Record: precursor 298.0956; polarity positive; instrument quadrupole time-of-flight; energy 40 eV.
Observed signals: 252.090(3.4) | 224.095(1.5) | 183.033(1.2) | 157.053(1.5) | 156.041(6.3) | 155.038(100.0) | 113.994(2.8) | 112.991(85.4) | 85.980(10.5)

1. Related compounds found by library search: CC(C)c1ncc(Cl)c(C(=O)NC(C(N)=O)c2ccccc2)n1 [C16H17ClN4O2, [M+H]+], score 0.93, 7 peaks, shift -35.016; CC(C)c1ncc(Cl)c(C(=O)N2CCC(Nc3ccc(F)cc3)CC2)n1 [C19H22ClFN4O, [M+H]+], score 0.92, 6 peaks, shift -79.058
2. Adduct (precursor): [M+H]+
3. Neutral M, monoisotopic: 297.0880
4. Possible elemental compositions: C13H16ClN3O3 (+1.0 ppm), C11H18ClF2N3S (+1.8 ppm), C10H17ClFN3O4 (-2.8 ppm), C19H11N3O (-6.4 ppm), C11H13ClFN7 (-7.3 ppm); 35 CHNOPSFCl formulas within 10 ppm
5. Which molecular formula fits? C13H16ClN3O3
6. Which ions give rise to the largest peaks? 252.090 C12H15ClN3O+; 155.038 C7H8ClN2+; 112.991 C4H2ClN2+
7. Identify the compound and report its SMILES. c1(C(=O)N2CCCC2C(=O)O)nc(C(C)C)ncc1Cl
